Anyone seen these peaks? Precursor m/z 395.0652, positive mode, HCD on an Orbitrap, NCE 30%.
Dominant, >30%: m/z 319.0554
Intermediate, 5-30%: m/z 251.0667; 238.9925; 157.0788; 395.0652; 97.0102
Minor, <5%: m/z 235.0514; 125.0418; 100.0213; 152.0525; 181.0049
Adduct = [M+H]+
Formula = C18H19ClN2O2S2
Rdbe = 10
Groups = phenol; benzene ring; thiophene; aryl chloride
Smiles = CC1(C)CC2(CC(c3cccs3)c3cc(Cl)c(O)cc3O2)NC(=S)N1
